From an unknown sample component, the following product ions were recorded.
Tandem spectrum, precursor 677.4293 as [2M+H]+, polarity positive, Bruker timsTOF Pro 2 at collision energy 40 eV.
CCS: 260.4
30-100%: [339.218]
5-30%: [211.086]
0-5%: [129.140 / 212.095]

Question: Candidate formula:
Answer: C20H26N4O
Question: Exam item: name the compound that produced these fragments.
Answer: 2-[4-(propan-2-yl)piperazine-1-carbonyl]-N-[(pyridin-3-yl)methyl]aniline
Question: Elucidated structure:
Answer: CC(C)N1CCN(C(=O)c2ccccc2NCc2cccnc2)CC1
